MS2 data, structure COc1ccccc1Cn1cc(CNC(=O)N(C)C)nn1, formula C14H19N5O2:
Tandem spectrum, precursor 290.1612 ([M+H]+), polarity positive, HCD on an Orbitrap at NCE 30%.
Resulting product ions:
m/z 258.135 0.17 <C13H16N5O+>; 152.082 0.03; 121.064 1.00 <C8H9O+>; 119.060 0.02; 109.065 0.04 <C7H9O+>; 93.069 0.05 <C7H9+>; 91.054 0.05 <C7H7+>; 46.065 0.04 <C2H8N+>
